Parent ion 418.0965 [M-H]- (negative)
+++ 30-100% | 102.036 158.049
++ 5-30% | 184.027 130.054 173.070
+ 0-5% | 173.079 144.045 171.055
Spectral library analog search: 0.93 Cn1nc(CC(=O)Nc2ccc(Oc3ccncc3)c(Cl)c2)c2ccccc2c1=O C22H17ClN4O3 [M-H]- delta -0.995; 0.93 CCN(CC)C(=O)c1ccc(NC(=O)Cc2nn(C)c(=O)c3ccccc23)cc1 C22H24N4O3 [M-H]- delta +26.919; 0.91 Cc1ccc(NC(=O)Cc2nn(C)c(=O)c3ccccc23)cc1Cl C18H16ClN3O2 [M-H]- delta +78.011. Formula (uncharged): C23H18ClN3O3. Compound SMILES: Cn1nc(CC(=O)Nc2ccc(Oc3ccccc3Cl)cc2)c2ccccc2c1=O. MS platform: Bruker timsTOF Pro 2. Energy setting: 60 eV. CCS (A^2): 210.2.
